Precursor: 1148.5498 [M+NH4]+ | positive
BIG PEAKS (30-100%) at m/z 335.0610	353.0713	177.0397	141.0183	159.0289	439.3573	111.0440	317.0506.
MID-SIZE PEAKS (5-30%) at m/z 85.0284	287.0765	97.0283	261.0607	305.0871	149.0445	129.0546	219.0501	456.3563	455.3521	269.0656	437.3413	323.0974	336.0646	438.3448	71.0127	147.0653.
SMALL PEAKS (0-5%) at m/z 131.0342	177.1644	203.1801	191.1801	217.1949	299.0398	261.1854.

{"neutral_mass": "1130.5145", "formula": "C54H82O25", "rdbe": "14", "class": "Prenol lipids / Terpene glycosides", "groups": "carboxylic acid; alcohol; glycoside", "smiles": "CC1OC(OC2C(OC3C(OC4C(OC5CCC6(C)C(CCC7(C)C6CC=C6C8CC(C)(C(=O)O)CCC8(C)CCC67C)C5(C)C)OC(C(=O)O)C(O)C4O)OC(C(=O)O)C(O)C3O)OC(C(=O)O)C(O)C2O)C(O)C(O)C1O", "instrument": "Orbitrap ID-X", "collision_energy": "NCE 20%"}
